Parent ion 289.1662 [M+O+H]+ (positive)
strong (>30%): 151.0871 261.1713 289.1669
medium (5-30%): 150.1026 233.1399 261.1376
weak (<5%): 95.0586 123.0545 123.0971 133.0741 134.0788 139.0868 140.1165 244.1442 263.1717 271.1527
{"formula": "C15H20N4O", "precursor_ion": "C15H21N4O2+", "smiles": "Cn1ncc2c1CCCN(C(=O)CC1(C#N)CCC1)C2", "instrument": "Bruker timsTOF Pro 2", "collision_energy": "20 eV", "ccs": "162.3"}
